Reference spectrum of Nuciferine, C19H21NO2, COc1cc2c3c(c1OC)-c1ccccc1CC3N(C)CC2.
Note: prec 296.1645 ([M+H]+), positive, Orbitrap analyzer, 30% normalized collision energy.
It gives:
Major [>30%]: m/z 265.1225; 250.0991
Moderate [5-30%]: m/z 234.1042; 236.0835; 235.0757
Minor [<5%]: m/z 233.0963; 44.0495; 237.0911
